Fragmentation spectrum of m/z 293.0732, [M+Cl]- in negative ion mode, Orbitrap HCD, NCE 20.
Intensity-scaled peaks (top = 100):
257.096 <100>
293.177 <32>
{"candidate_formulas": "C11H18N2O3S (-0.1 ppm), C9H12F2N6O (-1.0 ppm), C14H14F4 (+2.5 ppm), C12H11FN6 (+3.4 ppm), C8H16F2N2O5 (+4.1 ppm); 13 CHNOPSFCl formulas within 5 ppm", "formula": "C11H18N2O3S", "fragments": "257.096 C11H17N2O3S-", "smiles": "CC(O)CNC(C)c1cccc(S(N)(=O)=O)c1", "name": "3-[1-(2-hydroxypropylamino)ethyl]benzenesulfonamide"}
